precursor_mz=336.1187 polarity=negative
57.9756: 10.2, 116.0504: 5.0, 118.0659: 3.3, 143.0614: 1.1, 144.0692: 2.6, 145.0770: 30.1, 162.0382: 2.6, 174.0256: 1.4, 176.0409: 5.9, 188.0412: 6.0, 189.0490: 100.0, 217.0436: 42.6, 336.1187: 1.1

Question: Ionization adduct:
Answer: [M-H]-
Question: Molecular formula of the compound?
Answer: C19H19N3OS
Question: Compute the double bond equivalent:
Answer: 12
Question: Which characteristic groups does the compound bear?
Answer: amide; thioether; benzene ring; imidazole
Question: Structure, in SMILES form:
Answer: Cc1cc2nc(SCC(=O)N3CCc4ccccc43)[nH]c2cc1C
Question: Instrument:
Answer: Orbitrap ID-X, MSn scans merged into one pseudo-MS2
Question: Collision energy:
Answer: stepped or merged NCE 20/30/40/60
